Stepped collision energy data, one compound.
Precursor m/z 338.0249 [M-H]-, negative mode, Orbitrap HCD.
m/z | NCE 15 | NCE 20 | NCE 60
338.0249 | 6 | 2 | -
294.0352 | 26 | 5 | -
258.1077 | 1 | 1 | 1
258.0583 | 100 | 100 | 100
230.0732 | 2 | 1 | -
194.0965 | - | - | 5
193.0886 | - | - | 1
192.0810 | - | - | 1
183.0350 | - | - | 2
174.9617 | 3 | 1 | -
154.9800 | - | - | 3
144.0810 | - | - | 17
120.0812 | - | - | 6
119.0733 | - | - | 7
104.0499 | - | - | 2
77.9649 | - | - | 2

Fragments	294.0352 C14H13ClNO2S-; 258.0583 C14H12NO2S-
Formula	C15H14ClNO4S
Smiles	Cc1ccc(NS(=O)(=O)c2ccc(Cl)c(C(=O)O)c2)cc1C
